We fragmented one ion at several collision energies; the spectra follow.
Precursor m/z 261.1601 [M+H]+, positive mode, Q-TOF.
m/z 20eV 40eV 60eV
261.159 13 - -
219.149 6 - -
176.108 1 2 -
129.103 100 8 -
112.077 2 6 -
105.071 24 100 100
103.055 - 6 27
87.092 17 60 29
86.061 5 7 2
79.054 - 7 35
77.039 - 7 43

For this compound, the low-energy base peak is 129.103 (C6H13N2O+) and the high-energy base peak is 105.071 (C8H9+).
Question: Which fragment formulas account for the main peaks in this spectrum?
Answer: 129.103 C6H13N2O+; 105.071 C8H9+; 103.055 C8H7+; 87.092 C4H11N2+; 79.054 C6H7+; 77.039 C6H5+
Question: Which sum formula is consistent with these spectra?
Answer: C15H20N2O2
Question: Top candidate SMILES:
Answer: CC(=O)N1CCN(C(=O)Cc2ccc(C)cc2)CC1
